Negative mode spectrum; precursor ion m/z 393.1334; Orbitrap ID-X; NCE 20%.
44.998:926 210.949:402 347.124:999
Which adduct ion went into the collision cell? [M+HCOO]-
Anyone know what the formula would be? C17H21ClN4O2
SMILES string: Cc1[nH]ncc1CNC(=O)c1cnc(OC2CCCCC2)c(Cl)c1
